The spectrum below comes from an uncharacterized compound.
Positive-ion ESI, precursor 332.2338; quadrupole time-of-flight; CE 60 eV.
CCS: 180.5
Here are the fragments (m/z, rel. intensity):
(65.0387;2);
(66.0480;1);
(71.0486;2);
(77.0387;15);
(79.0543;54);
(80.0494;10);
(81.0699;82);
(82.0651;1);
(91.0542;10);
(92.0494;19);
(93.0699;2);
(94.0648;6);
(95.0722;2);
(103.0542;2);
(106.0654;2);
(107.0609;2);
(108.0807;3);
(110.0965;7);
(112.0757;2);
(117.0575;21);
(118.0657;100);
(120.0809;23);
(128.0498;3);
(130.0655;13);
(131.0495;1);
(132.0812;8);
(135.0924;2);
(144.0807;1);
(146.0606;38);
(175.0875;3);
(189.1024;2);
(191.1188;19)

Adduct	[M+H]+
Formula	C19H29N3O2
Smiles	CCN1C(=O)CC(CNC2CCC(OC)CC2)C1c1cccnc1
